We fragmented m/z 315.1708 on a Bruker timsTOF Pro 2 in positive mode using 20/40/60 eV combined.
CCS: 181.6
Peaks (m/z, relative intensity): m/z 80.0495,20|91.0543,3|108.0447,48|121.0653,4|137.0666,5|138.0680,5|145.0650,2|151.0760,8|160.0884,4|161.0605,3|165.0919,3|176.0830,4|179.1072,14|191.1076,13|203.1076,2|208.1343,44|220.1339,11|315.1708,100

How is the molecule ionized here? [M+H]+
What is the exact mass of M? 314.1630
Possible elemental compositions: C18H22N2O3 (+1.5 ppm), C15H23FN2O4 (-2.1 ppm), C14H26F3O2P (+4.0 ppm), C18H25ClF2 (+7.1 ppm), C18H22F4 (-7.1 ppm); 35 CHNOPSFCl formulas within 10 ppm
Based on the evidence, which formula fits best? C18H22N2O3
What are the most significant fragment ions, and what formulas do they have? 208.1343 C12H18NO2+, 191.1076 C12H15O2+, 179.1072 C11H15O2+, 108.0447 C6H6NO+, 80.0495 C5H6N+
Structural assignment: O(C)c1cc(OC)cc(C2CCN(Cc3ncccc3O)C2)c1
Putative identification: 2-{[3-(3,5-dimethoxyphenyl)pyrrolidin-1-yl]methyl}pyridin-3-ol
